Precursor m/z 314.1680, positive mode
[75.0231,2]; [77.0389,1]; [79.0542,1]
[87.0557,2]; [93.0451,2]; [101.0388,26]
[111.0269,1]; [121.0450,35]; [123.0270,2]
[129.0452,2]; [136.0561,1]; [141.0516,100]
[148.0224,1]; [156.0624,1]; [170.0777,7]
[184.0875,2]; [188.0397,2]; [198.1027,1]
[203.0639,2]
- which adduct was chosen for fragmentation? [M+H]+
- Formulas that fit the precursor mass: C15H21F2N3O2 (+1.7 ppm), C10H24FN5O3S (+7.5 ppm), C21H19N3 (+9.0 ppm); 26 CHNOPSFCl formulas within 10 ppm
- Best-fit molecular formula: C15H21F2N3O2
- What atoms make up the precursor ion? C15H22F2N3O2+
- MS2 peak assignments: 170.0777 C9H10F2N+, 141.0516 C8H7F2+, 121.0450 C8H6F+, 101.0388 C8H5+
- Loss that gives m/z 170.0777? C6H12N2O2
- Give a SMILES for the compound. CC(C)N(CC(N)=O)CC(=O)NCCc1c(F)cccc1F
- Identified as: 2-[(carbamoylmethyl)(propan-2-yl)amino]-N-[2-(2,6-difluorophenyl)ethyl]acetamide
- Instrument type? Bruker timsTOF Pro 2
- CE: 60 eV
- Collision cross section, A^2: 171.1
